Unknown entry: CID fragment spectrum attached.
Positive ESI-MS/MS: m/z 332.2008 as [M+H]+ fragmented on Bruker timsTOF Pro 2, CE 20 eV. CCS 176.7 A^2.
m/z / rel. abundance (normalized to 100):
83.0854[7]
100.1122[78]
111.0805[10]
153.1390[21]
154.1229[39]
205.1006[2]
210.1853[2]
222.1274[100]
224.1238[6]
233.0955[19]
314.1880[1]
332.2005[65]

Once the [M+H]+ adduct is accounted for, M = 332.2008 - 1.0073 = 331.1935 Da.
formula_candidates=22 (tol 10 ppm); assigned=C15H29N3O3S; error=+1.7 ppm; rdbe=3
Fragment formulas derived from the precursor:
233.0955 C9H17N2O3S+, loss of C6H13N
222.1274 C8H20N3O2S+, loss of C7H10O
154.1229 C9H16NO+, loss of C6H14N2O2S
153.1390 C9H17N2+, loss of C6H13NO3S
100.1122 C6H14N+, loss of C9H16N2O3S
Explained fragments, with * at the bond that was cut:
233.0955 *S(=O)(=O)NCCNC(=O)CC1CCCC1
222.1274 *NCCNS(=O)(=O)N1CCCC(C)C1
154.1229 *CCNC(=O)CC1CCCC1
100.1122 *N1CCCC(C)C1
Answer: C15H29N3O3S, O=C(CC1CCCC1)NCCNS(=O)(=O)N1CCCC(C)C1
